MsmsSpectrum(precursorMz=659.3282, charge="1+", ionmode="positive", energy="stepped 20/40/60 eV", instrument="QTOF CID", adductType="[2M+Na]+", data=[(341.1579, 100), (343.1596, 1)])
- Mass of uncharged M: 318.1692
- From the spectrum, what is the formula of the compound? C16H22N4O3
- Which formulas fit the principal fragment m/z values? 341.1579 C16H22N4NaO3+
